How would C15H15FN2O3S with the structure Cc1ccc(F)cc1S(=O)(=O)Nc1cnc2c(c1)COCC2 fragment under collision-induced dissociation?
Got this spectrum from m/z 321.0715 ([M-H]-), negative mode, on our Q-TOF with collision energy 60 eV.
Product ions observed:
strong (>30%): 119.061 149.072 154.997 117.045
medium (5-30%): 127.002 109.046 125.040 184.057 160.057 173.008 108.038
weak (<5%): 211.067
CCS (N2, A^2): 170.2
